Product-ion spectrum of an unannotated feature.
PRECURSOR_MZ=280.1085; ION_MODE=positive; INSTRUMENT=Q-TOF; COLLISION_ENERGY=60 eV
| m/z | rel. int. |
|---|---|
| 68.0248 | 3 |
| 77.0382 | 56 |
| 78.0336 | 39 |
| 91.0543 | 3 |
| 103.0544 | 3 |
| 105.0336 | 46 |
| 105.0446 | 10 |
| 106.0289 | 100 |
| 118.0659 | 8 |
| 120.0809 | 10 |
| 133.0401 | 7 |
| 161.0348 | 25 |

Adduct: [M+H]+
Neutral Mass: 279.1008
Fragments: 161.0348 C8H5N2O2+; 105.0446 C6H5N2+; 77.0382 C6H5+
Formula: C16H13N3O2
Rdbe: 12
Smiles: O=C(c1cc(-c2ccco2)[nH]n1)N1CCc2ccccc21
Name: 1-[5-(furan-2-yl)-1H-pyrazole-3-carbonyl]-2,3-dihydro-1H-indole
